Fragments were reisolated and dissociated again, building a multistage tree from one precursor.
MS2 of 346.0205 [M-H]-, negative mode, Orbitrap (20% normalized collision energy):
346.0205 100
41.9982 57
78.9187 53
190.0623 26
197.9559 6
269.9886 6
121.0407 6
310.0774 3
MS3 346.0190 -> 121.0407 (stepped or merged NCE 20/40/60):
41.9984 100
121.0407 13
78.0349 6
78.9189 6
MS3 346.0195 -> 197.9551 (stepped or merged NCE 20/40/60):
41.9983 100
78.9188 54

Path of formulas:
C15H13BrN3O2- -(C9H8BrNO)-> C6H5N2O-
C15H13BrN3O2- -(C8H8N2O)-> C7H5BrNO-
Formula: C15H14BrN3O2
Name: N-{2-[(2-bromobenzoyl)amino]ethyl}isonicotinamide
Smiles: O=C(NCCNC(=O)c1ccccc1Br)c1ccncc1
